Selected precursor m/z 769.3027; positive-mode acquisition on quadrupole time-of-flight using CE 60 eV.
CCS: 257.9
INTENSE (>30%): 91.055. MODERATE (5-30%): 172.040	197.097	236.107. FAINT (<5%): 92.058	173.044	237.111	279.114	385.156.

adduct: [2M+H]+
formula: C24H20N2O3
fragments: 279.114 C17H15N2O2+; 197.097 C14H13O+; 172.040 C10H6NO2+; 91.055 C7H7+
groups: amide, benzene ring, pyridine
smiles: O=C(NCc1ccc(OCc2ccccc2)cc1)c1c[nH]c(=O)c2ccccc12
